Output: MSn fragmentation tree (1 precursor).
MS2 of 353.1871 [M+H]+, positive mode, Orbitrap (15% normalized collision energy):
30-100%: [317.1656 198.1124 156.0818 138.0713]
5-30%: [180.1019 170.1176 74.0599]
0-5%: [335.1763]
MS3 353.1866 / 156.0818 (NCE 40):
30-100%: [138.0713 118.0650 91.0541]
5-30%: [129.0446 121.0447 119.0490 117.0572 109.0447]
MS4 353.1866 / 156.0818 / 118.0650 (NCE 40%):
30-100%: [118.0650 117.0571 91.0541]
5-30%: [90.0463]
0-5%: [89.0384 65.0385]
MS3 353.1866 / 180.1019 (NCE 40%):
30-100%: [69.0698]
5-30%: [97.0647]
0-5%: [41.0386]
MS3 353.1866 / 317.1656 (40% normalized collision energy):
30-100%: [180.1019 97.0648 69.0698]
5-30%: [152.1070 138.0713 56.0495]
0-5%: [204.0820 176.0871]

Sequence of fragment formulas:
C18H26FN2O4+, minus C10H15NO3 gives C8H11FNO+, minus FH3O gives C8H8N+
C18H26FN2O4+, minus C8H12FNO2 gives C10H14NO2+
C18H26FN2O4+, minus H4O2 gives C18H22FN2O2+
From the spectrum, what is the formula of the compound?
C18H25FN2O4
Putative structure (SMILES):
CC(O)C(NC(=O)C1CCCC1)C(=O)NCC(O)c1ccccc1F
